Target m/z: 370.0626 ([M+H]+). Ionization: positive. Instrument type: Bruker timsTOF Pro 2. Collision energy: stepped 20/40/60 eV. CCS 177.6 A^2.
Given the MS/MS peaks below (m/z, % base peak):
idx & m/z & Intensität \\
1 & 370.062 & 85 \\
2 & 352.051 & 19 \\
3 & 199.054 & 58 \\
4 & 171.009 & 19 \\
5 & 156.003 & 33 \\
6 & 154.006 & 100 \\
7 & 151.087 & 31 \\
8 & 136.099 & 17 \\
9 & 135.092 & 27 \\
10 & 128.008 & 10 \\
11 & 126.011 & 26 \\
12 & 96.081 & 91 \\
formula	C15H16ClN3O4S
groups	carboxylic acid; aniline nitrogen; sulfonamide; benzene ring; imidazole; aryl chloride
smiles	CC1CCCc2nc(S(=O)(=O)Nc3ccc(Cl)c(C(=O)O)c3)cn21
